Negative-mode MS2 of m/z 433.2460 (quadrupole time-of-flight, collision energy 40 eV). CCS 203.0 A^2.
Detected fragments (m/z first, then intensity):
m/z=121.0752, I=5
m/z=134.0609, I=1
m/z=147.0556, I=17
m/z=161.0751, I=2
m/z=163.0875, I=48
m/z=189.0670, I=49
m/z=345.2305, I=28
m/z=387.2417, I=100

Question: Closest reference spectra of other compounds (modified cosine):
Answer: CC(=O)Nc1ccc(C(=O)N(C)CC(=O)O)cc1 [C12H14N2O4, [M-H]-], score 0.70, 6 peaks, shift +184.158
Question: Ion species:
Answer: [M+HCOO]-
Question: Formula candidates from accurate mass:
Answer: C21H32N4O3 (+0.9 ppm), C19H29FN8 (-5.5 ppm), C19H31F3N4O (+7.2 ppm), C26H32N2O (-9.4 ppm); 32 CHNOPSFCl formulas within 10 ppm
Question: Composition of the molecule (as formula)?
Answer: C21H32N4O3
Question: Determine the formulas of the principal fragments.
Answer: 387.2417 C21H31N4O3-; 345.2305 C19H29N4O2-; 189.0670 C10H9N2O2-; 163.0875 C9H11N2O-; 147.0556 C8H7N2O-
Question: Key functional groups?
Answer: amide, tertiary amine, urea, benzene ring, morpholine
Question: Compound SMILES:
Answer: CC(=O)Nc1cccc(CNC(=O)NCC2(N3CCOCC3)CCCCC2)c1
Question: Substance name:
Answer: N-(3-{[({[1-(morpholin-4-yl)cyclohexyl]methyl}carbamoyl)amino]methyl}phenyl)acetamide
